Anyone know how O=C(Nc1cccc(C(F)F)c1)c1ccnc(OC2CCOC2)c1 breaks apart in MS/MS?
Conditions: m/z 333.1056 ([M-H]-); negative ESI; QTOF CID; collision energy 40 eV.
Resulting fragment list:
big peaks (30-100%): 93.0214,94.0288,164.0721,168.0263,263.0632
mid-size peaks (5-30%): 148.0203,293.0926,333.1040
Ion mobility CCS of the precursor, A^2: 194.9
